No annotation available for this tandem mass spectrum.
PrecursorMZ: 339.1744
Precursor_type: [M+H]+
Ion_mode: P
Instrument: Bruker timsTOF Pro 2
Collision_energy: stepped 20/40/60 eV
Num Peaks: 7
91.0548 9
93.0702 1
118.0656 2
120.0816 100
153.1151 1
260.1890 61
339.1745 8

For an [M+H]+ ion, the uncharged species has mass 339.1744 - 1.0073 = 338.1671 Da.
Of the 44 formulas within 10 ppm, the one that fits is C17H26N2O3S (+2.1 ppm, RDBE 6).
Working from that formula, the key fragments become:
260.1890 C16H24N2O+, loss of CH3O2S
120.0816 C8H10N+, loss of C9H17NO3S
91.0548 C7H7+, loss of C10H20N2O3S
Hence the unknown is Cc1ccccc1N(CC(=O)N1CCCCCCC1)S(C)(=O)=O, corresponding to C17H26N2O3S.
